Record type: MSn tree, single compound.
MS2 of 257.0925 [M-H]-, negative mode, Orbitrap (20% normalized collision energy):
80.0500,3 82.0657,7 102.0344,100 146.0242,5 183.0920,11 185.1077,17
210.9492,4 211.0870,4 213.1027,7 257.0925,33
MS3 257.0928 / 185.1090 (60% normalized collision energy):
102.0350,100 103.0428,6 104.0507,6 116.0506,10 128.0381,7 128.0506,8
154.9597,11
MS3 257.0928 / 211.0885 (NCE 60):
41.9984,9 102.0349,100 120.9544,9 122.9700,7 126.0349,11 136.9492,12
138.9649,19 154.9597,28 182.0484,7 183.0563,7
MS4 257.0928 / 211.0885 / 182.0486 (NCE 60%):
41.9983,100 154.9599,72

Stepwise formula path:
C14H13N2O3-, minus C2O3 gives C12H13N2-
C14H13N2O3-, minus CH2O2 gives C13H11N2O-, minus C2H5 gives C11H6N2O-
1. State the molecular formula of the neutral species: C14H14N2O3
2. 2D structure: N#Cc1ccc(C(=O)N2CCCCC2C(=O)O)cc1
